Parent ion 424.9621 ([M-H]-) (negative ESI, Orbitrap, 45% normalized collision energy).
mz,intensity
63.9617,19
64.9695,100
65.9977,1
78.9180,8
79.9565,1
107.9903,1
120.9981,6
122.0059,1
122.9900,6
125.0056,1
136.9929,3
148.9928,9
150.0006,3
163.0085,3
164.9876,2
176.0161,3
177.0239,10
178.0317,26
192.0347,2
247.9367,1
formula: C16H15BrN2O3S2
smiles: CCc1cc(-c2csc(S(=O)(=O)NCc3ccc(Br)cc3)c2)on1
